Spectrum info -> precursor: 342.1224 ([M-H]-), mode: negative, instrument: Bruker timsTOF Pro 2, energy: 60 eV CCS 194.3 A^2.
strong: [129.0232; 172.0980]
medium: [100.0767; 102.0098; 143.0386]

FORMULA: C15H22ClN3O4
SMILES: O1CCC(N(CCC(=O)O)C(=O)Cn2nc(C)c(Cl)c2C)CC1
